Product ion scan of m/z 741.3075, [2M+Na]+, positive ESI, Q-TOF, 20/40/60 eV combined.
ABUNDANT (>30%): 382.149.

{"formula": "C17H21N5O4"}
